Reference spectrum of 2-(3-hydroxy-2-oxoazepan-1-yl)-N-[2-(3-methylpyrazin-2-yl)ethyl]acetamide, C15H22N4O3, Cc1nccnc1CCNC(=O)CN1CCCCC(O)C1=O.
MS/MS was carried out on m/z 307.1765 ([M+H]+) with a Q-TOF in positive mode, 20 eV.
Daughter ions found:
```
(170.082, 100%) <C8H12NO3+>
(142.087, 31%) <C7H12NO2+>
(307.177, 9%) <C15H23N4O3+>
(114.092, 8%) <C6H12NO+>
(289.166, 6%) <C15H21N4O2+>
(169.098, 3%) <C8H13N2O2+>
```
CCS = 166.4
